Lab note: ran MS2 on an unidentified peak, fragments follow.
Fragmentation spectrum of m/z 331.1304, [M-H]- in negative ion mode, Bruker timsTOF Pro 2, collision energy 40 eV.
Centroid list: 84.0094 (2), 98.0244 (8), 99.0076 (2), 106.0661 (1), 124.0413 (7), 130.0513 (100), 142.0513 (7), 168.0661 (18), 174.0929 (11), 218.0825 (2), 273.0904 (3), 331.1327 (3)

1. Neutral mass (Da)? 332.1372
2. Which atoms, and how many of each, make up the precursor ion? C17H19N2O5-
3. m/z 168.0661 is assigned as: C8H10NO3-
4. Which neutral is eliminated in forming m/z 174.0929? C6H7NO4
5. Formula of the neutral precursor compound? C17H20N2O5
6. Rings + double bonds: 9
7. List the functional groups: carboxylic acid; amide; lactam; benzene ring; morpholine
8. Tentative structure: Cc1ccc(N2CC(C(=O)N3CCOC(C(=O)O)C3)CC2=O)cc1
